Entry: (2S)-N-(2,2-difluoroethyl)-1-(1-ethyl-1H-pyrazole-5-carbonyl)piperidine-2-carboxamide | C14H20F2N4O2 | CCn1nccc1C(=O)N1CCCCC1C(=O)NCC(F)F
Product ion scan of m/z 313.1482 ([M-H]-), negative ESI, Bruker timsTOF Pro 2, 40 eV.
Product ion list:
over 30%: 67.030 [C3H3N2-] / 177.067 [C9H9N2O2-] / 197.073 [C9H10FN2O2-]
5 to 30%: 95.063 / 110.062 [C6H8NO-] / 134.060 / 137.071 [C7H9N2O-] / 149.072 [C8H9N2O-] / 154.066 / 217.076 / 273.137 [C14H17N4O2-]
up to 5%: 217.082
Ion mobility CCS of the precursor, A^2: 168.9
